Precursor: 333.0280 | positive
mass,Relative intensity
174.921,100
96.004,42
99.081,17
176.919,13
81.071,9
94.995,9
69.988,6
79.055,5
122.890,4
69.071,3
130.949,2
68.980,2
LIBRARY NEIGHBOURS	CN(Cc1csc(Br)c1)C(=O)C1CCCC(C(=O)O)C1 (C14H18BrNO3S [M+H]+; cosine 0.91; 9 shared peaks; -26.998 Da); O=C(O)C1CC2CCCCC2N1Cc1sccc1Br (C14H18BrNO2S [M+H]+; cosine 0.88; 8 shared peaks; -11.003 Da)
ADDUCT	[M+H]+
NEUTRAL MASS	332.0194
FORMULA	C12H17BrN2O2S
FRAGMENTS	174.921 C5H4BrS+; 99.081 C6H11O+; 96.004 C5H4S+; 94.995 C5H3S+; 81.071 C6H9+
GROUPS	urea, thiophene, aryl bromide
SMILES	C1(CNC(=O)NCc2cc(Br)cs2)CCOCC1
NAME	3-[(4-bromothiophen-2-yl)methyl]-1-[(oxan-4-yl)methyl]urea
INSTRUMENT	Bruker timsTOF Pro 2
COLLISION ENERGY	60 eV
CCS	166.1
